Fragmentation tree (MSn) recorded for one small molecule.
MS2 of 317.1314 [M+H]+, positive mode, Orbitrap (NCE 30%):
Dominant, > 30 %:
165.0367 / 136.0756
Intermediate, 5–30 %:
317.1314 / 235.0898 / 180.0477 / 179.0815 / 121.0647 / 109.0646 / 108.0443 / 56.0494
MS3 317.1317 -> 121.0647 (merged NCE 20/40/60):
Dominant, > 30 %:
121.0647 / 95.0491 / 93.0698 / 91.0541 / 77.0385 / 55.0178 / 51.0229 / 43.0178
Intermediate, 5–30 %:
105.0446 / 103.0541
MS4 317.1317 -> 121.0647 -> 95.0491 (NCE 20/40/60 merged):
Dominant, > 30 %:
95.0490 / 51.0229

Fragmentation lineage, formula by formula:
C17H21N2O2S+ -(C9H12N2OS)-> C8H9O+ -(C2H2)-> C6H7O+
{"formula": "C17H20N2O2S", "smiles": "CCC(=NNC(=O)c1csc2c1CCCC2)c1ccc(C)o1"}
